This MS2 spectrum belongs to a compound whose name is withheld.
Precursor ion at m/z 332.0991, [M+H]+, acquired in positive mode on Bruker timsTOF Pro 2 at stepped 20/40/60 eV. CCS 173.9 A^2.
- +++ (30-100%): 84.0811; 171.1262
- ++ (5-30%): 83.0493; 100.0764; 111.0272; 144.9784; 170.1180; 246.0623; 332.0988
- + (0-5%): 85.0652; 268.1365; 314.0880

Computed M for [M+H]+: 332.0991 - 1.0073 = 331.0918
Taking C14H21NO4S2 from the 68 candidates at 10 ppm (+1.9 ppm error, RDBE 5).
Annotated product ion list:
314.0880 C14H20NO3S2+, loss of water (H2O)
246.0623 C10H16NO2S2+, loss of C4H6O2
171.1262 C9H17NO2+, loss of C5H5O2S2
170.1180 C9H16NO2+, loss of C5H6O2S2
144.9784 C5H5OS2+, loss of C9H17NO3
100.0764 C5H10NO+, loss of C9H12O3S2
85.0652 C5H9O+, loss of C9H13NO3S2
84.0811 C5H10N+, loss of C9H12O4S2
83.0493 C5H7O+, loss of C9H15NO3S2
Give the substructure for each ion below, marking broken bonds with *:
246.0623 *CN(CC(*)(C)C)S(=O)(=O)c1cc(C)cs1
171.1262 *N1CC(C)(C)OC2(CCOC2)C1
170.1180 *N1CC(C)(C)OC2(CCOC2)C1
85.0652 *CC1(*)CCOC1
Everything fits Cc1csc(S(=O)(=O)N2CC(C)(C)OC3(CCOC3)C2)c1, a C14H21NO4S2 molecule.
